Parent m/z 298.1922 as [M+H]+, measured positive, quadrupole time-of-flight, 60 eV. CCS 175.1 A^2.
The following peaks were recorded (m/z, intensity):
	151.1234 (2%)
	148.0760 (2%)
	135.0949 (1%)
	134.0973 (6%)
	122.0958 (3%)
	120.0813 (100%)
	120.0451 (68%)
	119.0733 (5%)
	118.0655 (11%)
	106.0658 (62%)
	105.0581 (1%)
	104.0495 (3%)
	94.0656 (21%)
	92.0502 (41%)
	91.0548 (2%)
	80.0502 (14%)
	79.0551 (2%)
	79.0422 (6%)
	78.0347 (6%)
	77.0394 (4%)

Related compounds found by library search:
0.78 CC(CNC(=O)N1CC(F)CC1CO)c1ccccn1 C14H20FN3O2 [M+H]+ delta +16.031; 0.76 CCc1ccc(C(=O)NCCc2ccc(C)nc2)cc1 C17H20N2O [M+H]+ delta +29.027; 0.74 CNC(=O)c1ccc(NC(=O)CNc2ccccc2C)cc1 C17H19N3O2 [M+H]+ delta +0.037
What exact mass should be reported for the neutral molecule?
297.1841
Possible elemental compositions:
C18H23N3O (+2.7 ppm), C16H28NO2P (-2.8 ppm), C8H24FN9S (-3.4 ppm), C11H20FN9 (+7.9 ppm); 14 CHNOPSFCl formulas within 10 ppm
What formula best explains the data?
C18H23N3O
Which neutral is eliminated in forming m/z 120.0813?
C10H14N2O
Candidate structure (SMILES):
CC(C)(CNC(=O)c1cc[nH]c1C1CCC1)c1cccnc1
What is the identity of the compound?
2-cyclobutyl-N-[2-methyl-2-(pyridin-3-yl)propyl]-1H-pyrrole-3-carboxamide
